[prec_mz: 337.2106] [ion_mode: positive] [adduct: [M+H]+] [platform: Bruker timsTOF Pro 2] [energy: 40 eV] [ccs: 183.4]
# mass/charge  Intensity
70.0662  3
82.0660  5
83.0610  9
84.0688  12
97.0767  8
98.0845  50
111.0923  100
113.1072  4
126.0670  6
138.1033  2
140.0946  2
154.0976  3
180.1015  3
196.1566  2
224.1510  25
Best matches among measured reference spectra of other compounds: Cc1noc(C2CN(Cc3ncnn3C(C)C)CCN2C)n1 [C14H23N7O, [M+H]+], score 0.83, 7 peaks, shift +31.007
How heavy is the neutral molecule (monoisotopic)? 336.2022
Best-fit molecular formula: C14H24N8O2
Give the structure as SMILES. CN(C)c1noc(CN2CCN(Cc3nc(N(C)C)no3)CC2)n1
